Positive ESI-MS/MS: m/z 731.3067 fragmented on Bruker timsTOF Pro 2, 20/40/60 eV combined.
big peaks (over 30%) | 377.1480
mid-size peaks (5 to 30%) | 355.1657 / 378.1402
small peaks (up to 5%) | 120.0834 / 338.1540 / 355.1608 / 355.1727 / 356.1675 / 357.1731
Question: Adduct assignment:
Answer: [2M+Na]+
Question: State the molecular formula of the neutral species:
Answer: C20H22N2O4
Question: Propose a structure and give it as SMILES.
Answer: Cc1ccc(O)c(NC(=O)C(Cc2ccccc2)N2CCCOC2=O)c1
